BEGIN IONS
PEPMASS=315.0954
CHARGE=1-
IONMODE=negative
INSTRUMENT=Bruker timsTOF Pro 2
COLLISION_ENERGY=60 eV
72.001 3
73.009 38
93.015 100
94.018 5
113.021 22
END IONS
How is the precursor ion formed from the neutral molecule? [M-H]-
Exact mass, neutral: 316.1023
Candidate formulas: C17H14F2N2O2 (+1.1 ppm), C11H25ClN2O2S2 (-6.1 ppm), C23H12N2 (+8.3 ppm); 60 CHNOPSFCl formulas within 10 ppm
Anyone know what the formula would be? C17H14F2N2O2
Annotated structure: O=C(Nc1cccc(C(=O)NC2CC2)c1)c1cc(F)cc(F)c1
Record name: N-[3-(cyclopropylcarbamoyl)phenyl]-3,5-difluorobenzamide
